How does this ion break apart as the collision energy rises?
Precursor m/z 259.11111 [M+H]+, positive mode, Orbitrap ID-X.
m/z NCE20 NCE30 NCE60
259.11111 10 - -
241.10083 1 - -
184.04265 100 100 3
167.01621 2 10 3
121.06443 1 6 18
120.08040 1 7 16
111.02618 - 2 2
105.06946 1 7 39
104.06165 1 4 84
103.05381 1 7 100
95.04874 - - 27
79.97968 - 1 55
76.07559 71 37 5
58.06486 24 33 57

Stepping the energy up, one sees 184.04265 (C8H10NO2S+) lose its lead to 103.05381 (C8H7+).
FRAGMENTS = 184.04265 C8H10NO2S+, 167.01621 C8H7O2S+, 120.08040 C8H10N+, 105.06946 C8H9+, 104.06165 C8H8+, 103.05381 C8H7+, 79.97968 H2NO2S+, 76.07559 C3H10NO+
FORMULA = C11H18N2O3S
SMILES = CC(O)CNC(C)c1cccc(S(N)(=O)=O)c1
